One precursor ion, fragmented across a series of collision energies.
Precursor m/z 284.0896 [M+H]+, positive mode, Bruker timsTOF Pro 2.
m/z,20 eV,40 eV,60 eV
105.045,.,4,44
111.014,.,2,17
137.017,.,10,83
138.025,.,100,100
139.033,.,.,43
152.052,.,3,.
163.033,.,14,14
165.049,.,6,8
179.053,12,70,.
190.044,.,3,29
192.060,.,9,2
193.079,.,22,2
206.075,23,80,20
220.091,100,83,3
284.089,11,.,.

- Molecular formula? C12H17N3OS2
- Any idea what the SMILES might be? Cc1nc(NCC(C)S(C)=O)c2c(C)csc2n1
